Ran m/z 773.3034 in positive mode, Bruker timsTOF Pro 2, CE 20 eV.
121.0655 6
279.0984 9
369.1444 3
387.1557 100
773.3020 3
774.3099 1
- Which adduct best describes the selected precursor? [2M+H]+
- Neutral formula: C20H22N2O6
- What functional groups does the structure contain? carboxylic acid; amide; lactam; methoxy; benzene ring; furan
- Enter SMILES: C(c1ccc(OC)cc1)N1CC(C(=O)NCc2cc(C(=O)O)c(C)o2)CC1=O
- Library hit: 5-[({1-[(4-methoxyphenyl)methyl]-5-oxopyrrolidin-3-yl}formamido)methyl]-2-methylfuran-3-carboxylic acid
